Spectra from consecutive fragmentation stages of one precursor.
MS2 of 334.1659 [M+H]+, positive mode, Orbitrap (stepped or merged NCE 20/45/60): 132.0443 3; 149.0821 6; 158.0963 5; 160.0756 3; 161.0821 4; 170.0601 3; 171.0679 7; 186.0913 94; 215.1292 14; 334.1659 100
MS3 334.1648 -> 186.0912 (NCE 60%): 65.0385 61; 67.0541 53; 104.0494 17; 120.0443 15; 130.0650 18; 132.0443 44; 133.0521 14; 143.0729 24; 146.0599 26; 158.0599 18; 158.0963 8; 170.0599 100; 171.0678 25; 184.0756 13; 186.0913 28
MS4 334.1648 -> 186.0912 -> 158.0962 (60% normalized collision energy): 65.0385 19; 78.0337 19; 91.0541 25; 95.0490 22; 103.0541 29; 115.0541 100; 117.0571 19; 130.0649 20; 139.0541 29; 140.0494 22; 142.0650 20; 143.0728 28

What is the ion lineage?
C19H20N5O+ -(C7H8N4)-> C12H12NO+ -(CO)-> C11H12N+
- What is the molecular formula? C19H19N5O
- 2D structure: Cn1c(N2CCCC(c3nc4ccccc4o3)C2)nc2cccnc21
